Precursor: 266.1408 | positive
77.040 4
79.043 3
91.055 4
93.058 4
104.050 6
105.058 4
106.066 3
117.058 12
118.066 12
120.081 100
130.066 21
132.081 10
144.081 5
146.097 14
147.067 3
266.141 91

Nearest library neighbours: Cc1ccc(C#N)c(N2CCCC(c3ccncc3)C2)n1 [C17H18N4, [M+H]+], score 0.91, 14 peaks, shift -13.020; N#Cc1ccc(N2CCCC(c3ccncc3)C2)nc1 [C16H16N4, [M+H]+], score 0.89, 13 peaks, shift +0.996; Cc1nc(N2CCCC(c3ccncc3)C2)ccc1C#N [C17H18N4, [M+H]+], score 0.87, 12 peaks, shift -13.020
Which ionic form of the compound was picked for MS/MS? [M+H]+
Possible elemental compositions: C12H24FNS2 (+0.4 ppm), C15H15N5 (+2.9 ppm), C14H20ClN3 (-4.0 ppm); 14 CHNOPSFCl formulas within 10 ppm
What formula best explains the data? C15H15N5
Assign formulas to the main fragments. 146.097 C10H12N+; 130.066 C9H8N+; 120.081 C8H10N+; 118.066 C8H8N+; 117.058 C8H7N+
Top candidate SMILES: N#Cc1cc(N2CCCC(c3ccncc3)C2)ncn1
Which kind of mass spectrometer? Bruker timsTOF Pro 2
Collision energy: 20/40/60 eV combined
Collision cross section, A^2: 169.8
